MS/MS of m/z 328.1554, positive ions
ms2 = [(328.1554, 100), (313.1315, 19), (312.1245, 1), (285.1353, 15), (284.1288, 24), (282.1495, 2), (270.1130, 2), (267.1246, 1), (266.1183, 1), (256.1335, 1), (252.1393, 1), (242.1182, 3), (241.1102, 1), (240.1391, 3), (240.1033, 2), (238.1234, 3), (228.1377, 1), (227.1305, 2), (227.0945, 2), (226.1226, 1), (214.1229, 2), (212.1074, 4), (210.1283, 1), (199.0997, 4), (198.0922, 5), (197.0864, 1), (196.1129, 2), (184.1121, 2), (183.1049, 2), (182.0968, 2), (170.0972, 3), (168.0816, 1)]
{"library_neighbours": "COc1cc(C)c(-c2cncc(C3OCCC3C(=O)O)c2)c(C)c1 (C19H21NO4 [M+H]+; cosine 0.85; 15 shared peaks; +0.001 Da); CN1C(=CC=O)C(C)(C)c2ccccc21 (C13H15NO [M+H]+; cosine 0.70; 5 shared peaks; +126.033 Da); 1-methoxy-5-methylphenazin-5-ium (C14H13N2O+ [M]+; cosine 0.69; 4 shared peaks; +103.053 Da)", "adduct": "[M+H]+", "neutral_mass": "327.1471", "candidate_formulas": "C12H18F5N5 (-0.3 ppm), C20H17N5 (-0.8 ppm), C12H21N7O2S (+1.2 ppm), C19H21NO4 (+3.3 ppm), C9H19F6N5O (-3.8 ppm); 39 CHNOPSFCl formulas within 10 ppm", "formula": "C19H21NO4", "fragments": "313.1315 C18H19NO4+; 285.1353 C17H19NO3+; 284.1288 C17H18NO3+; 199.0997 C13H13NO+; 198.0922 C13H12NO+", "groups": "carboxylic acid, methoxy, benzene ring, pyridine", "name": "rac-(2R,3R)-2-[5-(4-methoxy-2,5-dimethylphenyl)pyridin-3-yl]oxolane-3-carboxylic acid", "smiles": "COc1cc(C)c(-c2cncc(C3OCCC3C(=O)O)c2)cc1C", "instrument": "Bruker timsTOF Pro 2", "collision_energy": "stepped 20/40/60 eV", "ccs": "184.4"}
